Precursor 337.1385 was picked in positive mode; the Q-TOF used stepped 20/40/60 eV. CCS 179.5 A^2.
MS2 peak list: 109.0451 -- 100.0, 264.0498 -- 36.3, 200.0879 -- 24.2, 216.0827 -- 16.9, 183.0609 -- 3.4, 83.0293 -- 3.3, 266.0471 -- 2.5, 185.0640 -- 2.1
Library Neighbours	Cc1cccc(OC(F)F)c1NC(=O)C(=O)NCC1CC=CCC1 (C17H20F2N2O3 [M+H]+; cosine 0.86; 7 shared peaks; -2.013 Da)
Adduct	[M+H]+
Formula	C17H21FN2O2S
Precursor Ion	C17H22FN2O2S+
Fragments	264.0498 C13H11FNO2S+; 200.0879 C13H11FN+; 183.0609 C13H8F+; 109.0451 C7H6F+
Rdbe	8
Smiles	CCN(CC)S(=O)(=O)c1ccc(NCc2ccccc2F)cc1
